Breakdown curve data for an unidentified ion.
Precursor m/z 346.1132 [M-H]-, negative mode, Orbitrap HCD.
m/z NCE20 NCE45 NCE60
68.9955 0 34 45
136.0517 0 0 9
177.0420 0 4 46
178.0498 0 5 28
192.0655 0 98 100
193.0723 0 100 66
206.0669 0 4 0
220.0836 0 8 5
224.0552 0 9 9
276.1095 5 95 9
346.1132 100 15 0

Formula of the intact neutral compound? C13H16F3N5O3
Inferred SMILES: Cn1c(=O)c2[nH]c(CN3CCC(O)(C(F)(F)F)C3)nc2n(C)c1=O
